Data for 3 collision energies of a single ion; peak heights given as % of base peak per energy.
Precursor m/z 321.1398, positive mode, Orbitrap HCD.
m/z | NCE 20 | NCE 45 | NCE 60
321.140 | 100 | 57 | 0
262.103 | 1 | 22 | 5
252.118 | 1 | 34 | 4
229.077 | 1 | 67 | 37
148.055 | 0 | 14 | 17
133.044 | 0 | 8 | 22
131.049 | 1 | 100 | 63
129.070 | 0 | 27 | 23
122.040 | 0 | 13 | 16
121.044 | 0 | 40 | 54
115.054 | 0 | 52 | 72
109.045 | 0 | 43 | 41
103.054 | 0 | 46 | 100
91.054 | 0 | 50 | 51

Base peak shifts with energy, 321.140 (C20H18FN2O+) first, then 103.054 (C8H7+) at the top of the ramp.
Q: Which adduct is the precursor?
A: [M+H]+
Q: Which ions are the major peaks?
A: 229.077 C13H10FN2O+; 148.055 C9H7FN+; 133.044 C9H6F+; 129.070 C10H9+; 122.040 C7H5FN+; 121.044 C8H6F+; 115.054 C9H7+; 109.045 C7H6F+
Q: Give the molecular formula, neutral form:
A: C20H17FN2O
Q: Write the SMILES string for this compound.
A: c1cc(F)ccc1C1=Nc2c(C)noc2CC(c2ccccc2)C1
Q: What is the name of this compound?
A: 5-(4-fluorophenyl)-3-methyl-7-phenyl-7,8-dihydro-6H-isoxazolo[4,5-b]azepine
